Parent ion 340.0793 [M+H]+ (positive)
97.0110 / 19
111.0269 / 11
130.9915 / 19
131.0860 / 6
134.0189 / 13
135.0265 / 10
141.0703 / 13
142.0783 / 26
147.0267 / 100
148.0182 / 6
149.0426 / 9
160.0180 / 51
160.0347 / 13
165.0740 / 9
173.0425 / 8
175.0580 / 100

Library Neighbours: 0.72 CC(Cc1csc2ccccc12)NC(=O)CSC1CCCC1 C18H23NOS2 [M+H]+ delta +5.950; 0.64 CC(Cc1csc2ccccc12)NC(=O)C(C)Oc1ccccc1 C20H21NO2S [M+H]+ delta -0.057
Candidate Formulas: C14H9N7O4 (+1.2 ppm), C12H11F2N7OS (+1.9 ppm), C14H17N3O3S2 (+2.6 ppm), C10H17N3O8S (-4.8 ppm), C14H11F6NO2 (+7.7 ppm); 91 CHNOPSFCl formulas within 10 ppm
Formula: C14H17N3O3S2
Fragments: 175.0580 C11H11S+, 147.0267 C9H7S+, 97.0110 C5H5S+
Smiles: O=S(=O)(c1ncc[nH]1)N1CCC2(CC1)OCCc1ccsc12
Name: 1-(1H-imidazole-2-sulfonyl)-4',5'-dihydrospiro[piperidine-4,7'-thieno[2,3-c]pyran]
Instrument: Bruker timsTOF Pro 2
Collision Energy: 40 eV
Ccs: 171.3
